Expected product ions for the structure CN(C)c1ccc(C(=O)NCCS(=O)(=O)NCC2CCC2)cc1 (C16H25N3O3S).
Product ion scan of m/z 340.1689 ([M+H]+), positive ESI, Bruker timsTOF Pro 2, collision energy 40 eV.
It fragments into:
strong (>30%): 134.0608 [C8H8NO+] 148.0765 [C9H10NO+]
medium (5-30%): 120.0817 [C8H10N+] 122.0977 [C8H12N+] 177.1023 [C10H13N2O+] 178.1104 [C10H14N2O+]
weak (<5%): 135.1048 191.1189 [C11H15N2O+] 312.1386 [C14H22N3O3S+] 106.0657 [C7H8N+] 340.1703 [C16H26N3O3S+] 241.0650 [C10H13N2O3S+]
CCS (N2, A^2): 198.1
